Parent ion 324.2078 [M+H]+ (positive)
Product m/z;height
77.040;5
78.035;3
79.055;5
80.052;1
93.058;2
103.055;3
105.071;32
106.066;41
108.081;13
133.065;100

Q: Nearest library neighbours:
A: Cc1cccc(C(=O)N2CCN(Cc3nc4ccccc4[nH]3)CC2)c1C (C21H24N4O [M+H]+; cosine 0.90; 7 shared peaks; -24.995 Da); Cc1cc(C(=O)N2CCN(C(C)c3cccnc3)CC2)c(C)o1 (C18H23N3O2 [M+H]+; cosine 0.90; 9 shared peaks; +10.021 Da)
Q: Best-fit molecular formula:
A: C20H25N3O
Q: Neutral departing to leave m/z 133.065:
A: C11H17N3
Q: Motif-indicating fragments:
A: 77.040 = phenyl
Q: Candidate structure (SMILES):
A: c1(C)cc(C(=O)N2CCN(C(C)c3cccnc3)CC2)ccc1C
Q: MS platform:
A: Bruker timsTOF Pro 2
Q: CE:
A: 40 eV
Q: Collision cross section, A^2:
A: 186.6
